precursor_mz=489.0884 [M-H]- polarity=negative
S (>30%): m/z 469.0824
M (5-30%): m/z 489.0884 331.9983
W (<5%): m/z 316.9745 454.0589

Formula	C23H21Cl2FN4O3
Fragments	469.0824 C23H19Cl2N4O3-, 331.9983 C15H8Cl2N3O2-
Smiles	C=CC(=O)N1CCC(Oc2cc3c(Nc4ccc(Cl)c(Cl)c4F)ncnc3cc2OC)CC1
Name	Poziotinib
Instrument	Orbitrap ID-X
Collision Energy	20% (normalized)
